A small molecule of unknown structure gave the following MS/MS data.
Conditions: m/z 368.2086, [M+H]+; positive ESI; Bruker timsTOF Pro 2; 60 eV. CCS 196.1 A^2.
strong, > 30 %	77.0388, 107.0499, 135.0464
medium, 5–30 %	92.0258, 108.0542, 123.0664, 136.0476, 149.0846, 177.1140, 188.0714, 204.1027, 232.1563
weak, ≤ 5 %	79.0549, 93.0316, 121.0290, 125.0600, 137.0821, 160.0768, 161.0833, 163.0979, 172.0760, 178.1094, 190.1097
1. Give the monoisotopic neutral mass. 367.2008
2. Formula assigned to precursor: C20H26N5O2+
3. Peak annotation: 107.0499 C7H7O+, 92.0258 C4H2N3+, 77.0388 C6H5+
4. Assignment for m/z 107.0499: C7H7O+
5. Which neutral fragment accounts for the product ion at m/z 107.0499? C13H19N5O
6. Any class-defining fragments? 77.0388 = phenyl
7. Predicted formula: C20H25N5O2
8. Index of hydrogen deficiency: 11
9. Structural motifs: amide, methoxy, aniline nitrogen, benzene ring, piperazine, pyrimidine
10. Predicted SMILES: COc1cccc(C(=O)N2CCN(c3cc(NCC4CC4)ncn3)CC2)c1
11. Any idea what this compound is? N-(cyclopropylmethyl)-6-[4-(3-methoxybenzoyl)piperazin-1-yl]pyrimidin-4-amine
